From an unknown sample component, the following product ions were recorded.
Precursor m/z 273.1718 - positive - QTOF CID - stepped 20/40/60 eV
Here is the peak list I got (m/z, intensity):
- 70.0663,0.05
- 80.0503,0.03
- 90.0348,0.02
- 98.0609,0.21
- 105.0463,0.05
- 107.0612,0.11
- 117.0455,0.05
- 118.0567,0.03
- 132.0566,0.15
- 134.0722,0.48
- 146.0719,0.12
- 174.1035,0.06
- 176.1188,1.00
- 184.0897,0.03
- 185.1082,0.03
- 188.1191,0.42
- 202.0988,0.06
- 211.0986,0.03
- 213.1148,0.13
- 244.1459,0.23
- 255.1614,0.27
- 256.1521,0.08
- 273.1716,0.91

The [M+H]+ assignment implies a neutral mass of 273.1718 - 1.0073 = 272.1645 Da.
Within 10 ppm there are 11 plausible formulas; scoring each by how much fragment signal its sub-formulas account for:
C12H21FN4O2 -1.2 ppm, 27%
C15H20N4O +3.0 ppm, 96%
C13H25N2O2P -3.1 ppm, 20%
C10H20F4N4 +7.8 ppm, 14%
C8H17FN10 +8.7 ppm, 74%
Flag: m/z 255.1614 has no C8H17FN10-derived formula; C15H20N4O gives C15H19N4+.
The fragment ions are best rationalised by C15H20N4O (delta +3.0 ppm, RDBE 8).
MS2 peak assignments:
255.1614 C15H19N4+, loss of water (H2O)
244.1459 C14H18N3O+, loss of CH3N
188.1191 C11H14N3+, loss of C4H7NO
176.1188 C10H14N3+, loss of C5H7NO
134.0722 C7H8N3+, loss of C8H13NO
What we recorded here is N-[2-(propan-2-yl)-2H-indazol-5-yl]pyrrolidine-3-carboxamide, with formula C15H20N4O and SMILES CC(C)n1cc2cc(NC(=O)C3CCNC3)ccc2n1.
